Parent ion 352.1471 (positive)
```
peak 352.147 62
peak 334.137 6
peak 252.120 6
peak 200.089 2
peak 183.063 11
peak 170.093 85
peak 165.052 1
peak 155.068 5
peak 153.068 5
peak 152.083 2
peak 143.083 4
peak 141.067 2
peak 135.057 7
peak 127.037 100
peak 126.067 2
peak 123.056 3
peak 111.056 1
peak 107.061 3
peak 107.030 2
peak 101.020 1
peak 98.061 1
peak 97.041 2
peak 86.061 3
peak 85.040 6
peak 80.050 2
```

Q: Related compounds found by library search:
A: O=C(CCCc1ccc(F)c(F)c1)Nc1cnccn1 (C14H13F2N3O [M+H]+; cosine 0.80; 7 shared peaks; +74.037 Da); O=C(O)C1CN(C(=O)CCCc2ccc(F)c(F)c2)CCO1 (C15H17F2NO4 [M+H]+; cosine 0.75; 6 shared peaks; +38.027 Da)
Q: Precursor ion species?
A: [M+H]+
Q: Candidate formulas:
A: C10H19F2N9OS (-0.9 ppm), C17H19F2N3O3 (+1.1 ppm), C11H20F2N7O2P (+4.0 ppm); 65 CHNOPSFCl formulas within 10 ppm
Q: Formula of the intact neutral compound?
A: C17H19F2N3O3
Q: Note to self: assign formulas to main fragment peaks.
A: 252.120 C14H16F2NO+, 183.063 C10H9F2O+, 127.037 C7H5F2+
Q: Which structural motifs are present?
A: amide, benzene ring, pyrazole, aryl fluoride
Q: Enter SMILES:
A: O=C(CCCc1cc(F)ccc1F)NC1COCC1Oc1cn[nH]c1
Q: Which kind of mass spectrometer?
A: Bruker timsTOF Pro 2
Q: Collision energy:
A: stepped 20/40/60 eV
Q: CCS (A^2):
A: 176.5
